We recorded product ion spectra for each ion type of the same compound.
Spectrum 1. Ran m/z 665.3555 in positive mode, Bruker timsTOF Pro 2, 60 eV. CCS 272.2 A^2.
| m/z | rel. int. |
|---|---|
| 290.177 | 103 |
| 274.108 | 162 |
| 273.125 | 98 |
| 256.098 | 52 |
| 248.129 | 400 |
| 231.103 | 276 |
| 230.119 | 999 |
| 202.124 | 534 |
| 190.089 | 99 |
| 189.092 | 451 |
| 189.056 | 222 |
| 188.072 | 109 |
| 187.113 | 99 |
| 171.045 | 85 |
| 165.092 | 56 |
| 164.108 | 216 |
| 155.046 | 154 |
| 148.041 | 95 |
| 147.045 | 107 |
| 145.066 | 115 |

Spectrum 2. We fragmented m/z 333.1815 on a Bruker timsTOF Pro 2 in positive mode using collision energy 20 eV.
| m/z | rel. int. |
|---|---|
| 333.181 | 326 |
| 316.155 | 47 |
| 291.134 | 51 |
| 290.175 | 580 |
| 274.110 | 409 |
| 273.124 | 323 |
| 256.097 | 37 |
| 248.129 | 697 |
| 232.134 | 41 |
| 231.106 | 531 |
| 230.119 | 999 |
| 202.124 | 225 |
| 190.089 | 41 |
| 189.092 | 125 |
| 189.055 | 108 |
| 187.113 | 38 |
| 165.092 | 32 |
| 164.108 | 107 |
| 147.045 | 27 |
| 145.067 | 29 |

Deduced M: 332.1741 from 665.3555 as [2M+H]+; 332.1742 from 333.1815 as [M+H]+.
- Write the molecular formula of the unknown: C18H24N2O4
- Give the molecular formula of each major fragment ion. from the [M+H]+ precursor, 290.175 C17H24NO3+, 274.110 C15H16NO4+, 273.124 C15H17N2O3+, 248.129 C14H18NO3+, 230.119 C14H16NO2+
- Compound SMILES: CCCOc1ccc(C2NC(=O)NC(C)=C2C(=O)OC(C)C)cc1
